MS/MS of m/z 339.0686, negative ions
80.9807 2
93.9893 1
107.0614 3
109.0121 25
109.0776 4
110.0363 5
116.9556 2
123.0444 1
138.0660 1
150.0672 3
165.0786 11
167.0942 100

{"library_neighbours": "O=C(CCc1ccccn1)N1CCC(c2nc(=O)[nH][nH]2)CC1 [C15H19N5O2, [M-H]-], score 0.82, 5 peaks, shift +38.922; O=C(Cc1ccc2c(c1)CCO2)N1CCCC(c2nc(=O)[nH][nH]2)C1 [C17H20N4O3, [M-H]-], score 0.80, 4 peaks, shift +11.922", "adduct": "[M-H]-", "formula": "C14H17ClN4O2S", "groups": "amide; piperidine; thiophene; aryl chloride", "smiles": "O=C(CCc1ccc(Cl)s1)N1CCC(c2nc(=O)[nH][nH]2)CC1", "instrument": "Bruker timsTOF Pro 2", "collision_energy": "60 eV", "ccs": "185.8"}
